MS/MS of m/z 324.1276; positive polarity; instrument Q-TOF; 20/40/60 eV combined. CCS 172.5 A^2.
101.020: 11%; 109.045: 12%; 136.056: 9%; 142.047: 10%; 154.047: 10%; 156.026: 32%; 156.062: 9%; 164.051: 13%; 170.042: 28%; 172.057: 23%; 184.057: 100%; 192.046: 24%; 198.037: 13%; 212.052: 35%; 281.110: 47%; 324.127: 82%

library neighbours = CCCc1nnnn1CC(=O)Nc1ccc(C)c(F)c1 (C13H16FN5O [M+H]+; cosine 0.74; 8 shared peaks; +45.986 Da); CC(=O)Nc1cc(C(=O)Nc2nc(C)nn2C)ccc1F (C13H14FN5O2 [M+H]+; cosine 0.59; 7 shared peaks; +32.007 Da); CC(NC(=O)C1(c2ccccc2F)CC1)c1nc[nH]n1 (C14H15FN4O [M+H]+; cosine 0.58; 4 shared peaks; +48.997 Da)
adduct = [M+H]+
formula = C14H15F2N5O2
groups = amide, benzene ring, aryl fluoride
smiles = n1nc(C(C)C)n(CC(=O)N2CCOc3c(F)ccc(F)c32)n1
